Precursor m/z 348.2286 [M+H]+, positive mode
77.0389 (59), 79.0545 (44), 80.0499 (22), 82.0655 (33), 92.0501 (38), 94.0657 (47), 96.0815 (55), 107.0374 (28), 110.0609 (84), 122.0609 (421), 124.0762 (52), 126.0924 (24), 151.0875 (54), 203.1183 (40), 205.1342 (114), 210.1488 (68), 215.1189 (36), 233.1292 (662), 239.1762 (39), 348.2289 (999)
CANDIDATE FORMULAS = C12H29N9OS (-0.7 ppm), C19H29N3O3 (+1.2 ppm), C14H29F4N3O2 (+5.0 ppm), C12H26FN9O2 (+5.7 ppm), C16H30F5NO (-9.9 ppm); 19 CHNOPSFCl formulas within 10 ppm
FORMULA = C19H29N3O3
GROUPS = amide, methoxy, tertiary amine, pyridine, piperidine, morpholine
SMILES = COc1cccc(CN2CCC(C(=O)N3CC(C)OC(C)C3)CC2)n1
INSTRUMENT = Bruker timsTOF Pro 2
COLLISION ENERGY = 20/40/60 eV combined
CCS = 192.1
